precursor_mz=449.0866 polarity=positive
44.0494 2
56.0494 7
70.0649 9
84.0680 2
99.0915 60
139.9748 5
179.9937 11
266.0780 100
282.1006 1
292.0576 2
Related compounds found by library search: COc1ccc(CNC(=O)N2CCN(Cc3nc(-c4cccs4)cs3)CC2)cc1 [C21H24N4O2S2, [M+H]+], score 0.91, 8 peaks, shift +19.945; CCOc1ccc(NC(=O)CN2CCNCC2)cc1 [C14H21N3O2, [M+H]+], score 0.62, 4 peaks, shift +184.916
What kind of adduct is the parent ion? [M+H]+
Formulas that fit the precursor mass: C20H21ClN4O2S2 (-0.3 ppm), C16H18ClFN4O8 (-0.9 ppm), C14H18Cl2F4N6O2 (-2.5 ppm), C21H16N6O2S2 (+3.8 ppm); 194 CHNOPSFCl formulas within 5 ppm
What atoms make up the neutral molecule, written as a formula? C20H21ClN4O2S2
Precursor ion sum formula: C20H22ClN4O2S2+
What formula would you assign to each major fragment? 266.0780 C12H16N3S2+; 179.9937 C8H6NS2+; 99.0915 C5H11N2+; 70.0649 C4H8N+; 56.0494 C3H6N+
What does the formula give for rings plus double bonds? 12
Which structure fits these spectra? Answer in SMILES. COc1ccc(Cl)cc1NC(=O)N1CCN(Cc2nc(-c3cccs3)cs2)CC1
Which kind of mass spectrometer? Orbitrap ID-X
Energy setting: stepped or merged NCE 15/20/60
